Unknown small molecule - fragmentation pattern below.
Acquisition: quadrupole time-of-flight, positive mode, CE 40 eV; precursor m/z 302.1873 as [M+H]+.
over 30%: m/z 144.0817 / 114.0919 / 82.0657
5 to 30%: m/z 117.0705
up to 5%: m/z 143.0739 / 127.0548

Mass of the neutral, [M+H]+ basis: 302.1873 - 1.0073 = 301.1800 Da
There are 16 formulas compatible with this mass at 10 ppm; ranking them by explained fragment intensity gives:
C17H23N3O2 +3.3 ppm, 100%
C10H20FN9O +8.4 ppm, 68%
C8H25FN7O2P +2.9 ppm, 67%
C14H24FN3O3 -0.5 ppm, 64%
Record: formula C17H23N3O2; mass accuracy +3.3 ppm; RDBE 8; chosen by fragment support.
Observed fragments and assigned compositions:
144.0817 C10H10N+, loss of C7H14N2O2
143.0739 C10H9N+, loss of C7H15N2O2
114.0919 C6H12NO+, loss of C11H12N2O
82.0657 C5H8N+, loss of C12H16N2O2
Cleavage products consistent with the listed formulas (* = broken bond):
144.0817 *CCc1cc2ccccc2[nH]1
143.0739 *CCc1cc2ccccc2[nH]1
114.0919 *C1CC(OC)CN1C
82.0657 *C1CC(*)N(C)C1
Hence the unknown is COC1CC(C(=O)NCCc2cc3ccccc3[nH]2)N(C)C1, corresponding to C17H23N3O2.
